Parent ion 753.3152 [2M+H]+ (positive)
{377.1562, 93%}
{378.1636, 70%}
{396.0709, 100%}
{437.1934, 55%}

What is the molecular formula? C21H20N4O3
Unsaturation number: 14
Which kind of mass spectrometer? Bruker timsTOF Pro 2
CE: 40 eV
CCS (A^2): 280.7
